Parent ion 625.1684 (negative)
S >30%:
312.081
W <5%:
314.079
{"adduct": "[2M-H]-", "formula": "C15H17ClFNO3", "fragments": "312.081 C15H16ClFNO3-", "instrument": "Bruker timsTOF Pro 2", "collision_energy": "20 eV", "ccs": "239.8"}
